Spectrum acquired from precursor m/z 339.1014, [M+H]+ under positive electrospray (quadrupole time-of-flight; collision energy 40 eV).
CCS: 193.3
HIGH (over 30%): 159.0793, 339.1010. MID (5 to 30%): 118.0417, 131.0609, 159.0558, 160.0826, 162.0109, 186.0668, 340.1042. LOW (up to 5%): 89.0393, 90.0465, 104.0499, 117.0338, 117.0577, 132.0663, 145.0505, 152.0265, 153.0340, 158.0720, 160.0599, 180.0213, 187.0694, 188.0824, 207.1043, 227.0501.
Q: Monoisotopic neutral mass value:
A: 338.0934
Q: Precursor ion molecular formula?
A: C18H16ClN4O+
Q: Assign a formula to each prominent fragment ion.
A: 186.0668 C10H8N3O+, 180.0213 C9H7ClNO+, 162.0109 C9H5ClN+
Q: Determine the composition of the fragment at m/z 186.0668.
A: C10H8N3O+
Q: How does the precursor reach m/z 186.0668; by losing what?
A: C8H8ClN
Q: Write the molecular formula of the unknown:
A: C18H15ClN4O
Q: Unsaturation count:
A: 13
Q: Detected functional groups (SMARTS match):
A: amide; benzene ring; aryl chloride
Q: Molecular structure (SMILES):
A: Cc1cc(C(=O)N2CCc3c(Cl)cccc32)ccc1-n1cncn1
Q: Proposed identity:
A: 4-chloro-1-[3-methyl-4-(1H-1,2,4-triazol-1-yl)benzoyl]-2,3-dihydro-1H-indole
